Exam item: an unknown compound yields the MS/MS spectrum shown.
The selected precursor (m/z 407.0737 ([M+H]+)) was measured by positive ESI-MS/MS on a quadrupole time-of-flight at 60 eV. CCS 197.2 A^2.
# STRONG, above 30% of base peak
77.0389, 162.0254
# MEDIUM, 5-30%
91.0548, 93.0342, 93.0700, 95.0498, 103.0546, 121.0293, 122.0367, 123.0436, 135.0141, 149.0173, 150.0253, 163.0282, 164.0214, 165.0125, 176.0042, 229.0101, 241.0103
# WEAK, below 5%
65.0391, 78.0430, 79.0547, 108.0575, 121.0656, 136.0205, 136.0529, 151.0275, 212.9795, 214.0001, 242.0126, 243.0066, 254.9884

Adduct [M+H]+ -> M = 407.0737 - 1.0073 = 406.0664 Da
Mass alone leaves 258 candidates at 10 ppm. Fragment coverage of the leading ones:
C16H18ClF2N2O4P +0.9 ppm, 99%
C16H12F2N6O3S +1.1 ppm, 100%
C19H14N6OS2 -1.5 ppm, 99%
C18H18N2O5S2 +1.7 ppm, 100%
Rather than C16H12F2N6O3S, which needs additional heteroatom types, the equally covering C18H18N2O5S2 is selected (+1.7 ppm, RDBE 11).
Candidate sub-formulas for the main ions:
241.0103 C9H9N2O2S2+, loss of C9H10O3
162.0254 C8H6N2S+, loss of C10H13O5S
150.0253 C7H6N2S+, loss of C11H13O5S
122.0367 C7H6O2+, loss of C11H13N2O3S2
121.0293 C7H5O2+, loss of C11H14N2O3S2
95.0498 C6H7O+, loss of C12H12N2O4S2
77.0389 C6H5+, loss of C12H14N2O5S2; phenyl
The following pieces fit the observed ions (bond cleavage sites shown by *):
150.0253 *Nc1nc2ccc(*)cc2s1
77.0389 *c1ccccc1*
The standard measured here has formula C18H18N2O5S2 and structure CCOc1ccccc1OCC(=O)Nc1nc2ccc(S(C)(=O)=O)cc2s1.
